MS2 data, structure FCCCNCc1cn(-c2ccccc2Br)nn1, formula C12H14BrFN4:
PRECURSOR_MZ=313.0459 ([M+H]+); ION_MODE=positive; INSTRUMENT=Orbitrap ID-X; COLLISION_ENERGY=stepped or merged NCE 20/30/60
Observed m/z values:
over 30% at m/z 54.0337 59.0290 74.0398 86.0399 114.0713.
5 to 30% at m/z 67.0540 94.0650 313.0462.
